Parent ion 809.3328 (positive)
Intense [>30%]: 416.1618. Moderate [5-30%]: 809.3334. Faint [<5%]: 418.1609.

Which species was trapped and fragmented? [2M+Na]+
neutral_monoisotopic_mass: 393.1722
Elemental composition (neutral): C19H27N3O4S
Instrument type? Bruker timsTOF Pro 2
Collision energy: 20 eV
CCS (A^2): 271.7
